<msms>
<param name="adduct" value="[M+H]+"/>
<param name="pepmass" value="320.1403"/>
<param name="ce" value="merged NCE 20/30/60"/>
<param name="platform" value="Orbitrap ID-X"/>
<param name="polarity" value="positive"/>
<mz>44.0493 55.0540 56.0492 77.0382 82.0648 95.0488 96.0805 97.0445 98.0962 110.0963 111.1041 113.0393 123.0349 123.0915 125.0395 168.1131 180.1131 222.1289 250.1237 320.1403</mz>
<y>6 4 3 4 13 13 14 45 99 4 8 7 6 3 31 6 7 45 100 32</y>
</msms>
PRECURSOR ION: C16H19FN3O3+
FORMULA: C16H18FN3O3
GROUPS: amide, benzene ring, aryl fluoride
SMILES: O=C(COc1ccccc1F)N1CCCCCC1c1ncon1
